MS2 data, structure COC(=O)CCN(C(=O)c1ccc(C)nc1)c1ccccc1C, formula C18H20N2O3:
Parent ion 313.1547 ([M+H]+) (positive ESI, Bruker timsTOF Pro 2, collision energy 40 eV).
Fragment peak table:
92.049:65 94.064:7 120.045:100 122.060:11 197.108:6 209.107:4 211.087:3 227.118:18
CCS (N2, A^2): 173.3
